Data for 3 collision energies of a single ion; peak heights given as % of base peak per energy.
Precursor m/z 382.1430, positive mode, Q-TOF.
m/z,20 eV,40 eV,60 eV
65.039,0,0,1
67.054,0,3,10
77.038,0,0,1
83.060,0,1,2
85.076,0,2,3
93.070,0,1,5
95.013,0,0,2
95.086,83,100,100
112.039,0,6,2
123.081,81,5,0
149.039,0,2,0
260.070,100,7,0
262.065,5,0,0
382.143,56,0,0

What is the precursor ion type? [M+H]+. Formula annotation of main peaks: 123.081 C8H11O+, 95.086 C7H11+. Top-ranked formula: C17H23N3O5S. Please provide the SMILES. NC(=O)c1ccc(S(=O)(=O)N2CCN(C(=O)C3CC4CCC3C4)CC2)o1. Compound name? 5-[(4-{bicyclo[2.2.1]heptane-2-carbonyl}piperazin-1-yl)sulfonyl]furan-2-carboxamide.
